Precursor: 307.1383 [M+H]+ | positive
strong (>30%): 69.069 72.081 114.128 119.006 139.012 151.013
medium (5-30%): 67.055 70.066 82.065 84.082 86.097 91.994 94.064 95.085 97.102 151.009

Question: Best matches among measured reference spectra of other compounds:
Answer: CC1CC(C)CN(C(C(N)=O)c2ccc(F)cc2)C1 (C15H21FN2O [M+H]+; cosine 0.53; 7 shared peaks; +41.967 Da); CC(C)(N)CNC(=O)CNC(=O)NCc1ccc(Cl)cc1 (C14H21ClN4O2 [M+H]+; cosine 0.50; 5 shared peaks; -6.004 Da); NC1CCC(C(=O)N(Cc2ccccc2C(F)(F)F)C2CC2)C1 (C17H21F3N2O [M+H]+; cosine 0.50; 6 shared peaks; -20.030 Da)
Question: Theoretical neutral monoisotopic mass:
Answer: 306.1304
Question: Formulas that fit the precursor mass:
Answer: C12H17F3N4O2 (+2.2 ppm), C7H18ClF3N8 (+5.0 ppm), C17H22O3S (+6.7 ppm), C15H24F2S2 (+7.4 ppm), C7H15F5N8 (-9.7 ppm); 30 CHNOPSFCl formulas within 10 ppm
Question: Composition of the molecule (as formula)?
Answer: C12H17F3N4O2
Question: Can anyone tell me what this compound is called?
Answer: 3-[(1-propylcyclopropyl)methyl]-1-{[3-(trifluoromethyl)-1,2,4-oxadiazol-5-yl]methyl}urea
Question: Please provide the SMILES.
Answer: CCCC1(CNC(=O)NCc2nc(C(F)(F)F)no2)CC1
Question: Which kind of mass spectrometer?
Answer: Bruker timsTOF Pro 2
Question: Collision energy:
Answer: 60 eV
Question: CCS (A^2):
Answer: 166.8
